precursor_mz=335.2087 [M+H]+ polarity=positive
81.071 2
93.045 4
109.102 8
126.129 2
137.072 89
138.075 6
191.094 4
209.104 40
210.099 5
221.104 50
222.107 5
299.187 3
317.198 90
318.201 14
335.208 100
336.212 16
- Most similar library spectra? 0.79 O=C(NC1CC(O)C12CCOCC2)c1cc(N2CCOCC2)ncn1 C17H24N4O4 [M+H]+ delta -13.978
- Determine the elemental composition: C17H26N4O3
- What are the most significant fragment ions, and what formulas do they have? 317.198 C17H25N4O2+, 221.104 C10H13N4O2+, 209.104 C9H13N4O2+, 191.094 C9H11N4O+, 109.102 C8H13+
- Neutral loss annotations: H2O (water) to 317.198
- Double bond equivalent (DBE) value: 7
- Give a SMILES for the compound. O=C(NCCC1CCCCC1O)c1cc(N2CCOCC2)ncn1
- MS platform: Bruker timsTOF Pro 2
- Collision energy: stepped 20/40/60 eV
- Collision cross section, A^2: 183.7
